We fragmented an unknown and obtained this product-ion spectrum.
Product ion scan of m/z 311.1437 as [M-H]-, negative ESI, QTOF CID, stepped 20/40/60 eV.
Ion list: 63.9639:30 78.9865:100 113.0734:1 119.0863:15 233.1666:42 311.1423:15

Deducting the [M-H]- adduct from the precursor gives 311.1437 + 1.0073 = 312.1510 Da.
Exam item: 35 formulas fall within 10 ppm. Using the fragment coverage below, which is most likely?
C15H24N2O3S +0.7 ppm, 100%
C12H25FN2O4S -3.0 ppm, 92%
C9H25N6O2PS +4.0 ppm, 100%
Candidate C15H24N2O3S preferred (+0.7 ppm, RDBE 5); candidates such as C9H25N6O2PS achieve the same coverage only with more heteroatom kinds.
Product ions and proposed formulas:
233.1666 C14H21N2O-, loss of CH2O2S
119.0863 C9H11-, loss of C6H12N2O3S
78.9865 CH3O2S-, loss of C14H20N2O
63.9639 O2S-, loss of C15H23N2O
Record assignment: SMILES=Cc1ccc(CC(C)NC(=O)CN(C)S(C)(=O)=O)c(C)c1; formula=C15H24N2O3S
